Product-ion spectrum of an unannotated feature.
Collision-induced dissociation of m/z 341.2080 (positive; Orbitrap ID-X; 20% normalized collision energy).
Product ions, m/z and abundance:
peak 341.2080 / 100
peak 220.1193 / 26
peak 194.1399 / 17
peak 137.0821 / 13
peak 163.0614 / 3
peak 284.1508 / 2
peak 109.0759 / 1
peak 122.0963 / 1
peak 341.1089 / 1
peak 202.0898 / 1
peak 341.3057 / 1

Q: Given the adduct [M+H]+, what is the neutral mass? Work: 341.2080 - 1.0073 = 340.2007 Da.
For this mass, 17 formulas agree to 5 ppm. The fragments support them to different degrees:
C18H32N2S2 +0.1 ppm, 52%
C18H24N6O -1.3 ppm, 99%
C15H33FN2OS2 -3.3 ppm, 48%
C15H25FN6O2 -4.6 ppm, 96%
C18H24N6O (-1.3 ppm, RDBE 10) gives the best fit to the product ions.
Annotated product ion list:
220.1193 C10H14N5O+, loss of C8H11N
194.1399 C9H16N5+, loss of C9H9NO
137.0821 C6H9N4+, loss of C12H16N2O
Match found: C18H24N6O / CCc1ccccc1NC(=O)Nc1cc(N2CCN(C)CC2)ncn1
